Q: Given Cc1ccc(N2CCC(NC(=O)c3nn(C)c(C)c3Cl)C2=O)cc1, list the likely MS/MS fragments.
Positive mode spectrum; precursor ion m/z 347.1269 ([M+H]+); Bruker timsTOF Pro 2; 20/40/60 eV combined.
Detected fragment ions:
157.017 100
174.092 100
347.128 39
329.117 25
120.081 14
146.097 13
91.055 9
118.066 9
